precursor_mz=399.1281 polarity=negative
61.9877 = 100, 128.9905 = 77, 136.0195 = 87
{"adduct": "[M-H]-", "neutral_mass": "400.1354", "formula": "C22H22ClFN2O2", "smiles": "O=C(NCc1ccc2c(c1)CCCN2C(=O)C1CCC1)c1cc(F)ccc1Cl", "name": "2-CHLORO-N-[(1-CYCLOBUTANECARBONYL-1,2,3,4-TETRAHYDROQUINOLIN-6-YL)METHYL]-5-FLUOROBENZAMIDE", "instrument": "Orbitrap ID-X", "collision_energy": "30% (normalized)"}
